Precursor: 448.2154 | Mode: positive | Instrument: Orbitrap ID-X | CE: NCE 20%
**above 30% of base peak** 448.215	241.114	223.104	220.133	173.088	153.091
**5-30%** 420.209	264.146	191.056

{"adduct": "[M+H]+", "candidate_formulas": "C22H27F2N5O3 (-0.2 ppm), C16H37N3O7S2 (+1.9 ppm), C16H28F2N9O2P (+2.1 ppm); 65 CHNOPSFCl formulas within 5 ppm", "formula": "C22H27F2N5O3", "precursor_ion": "C22H28F2N5O3+", "smiles": "CC(F)(F)c1ccc(Cn2cc(CCNC(=O)C34CCC(C(=O)O)(CC3)CC4)nn2)nc1"}
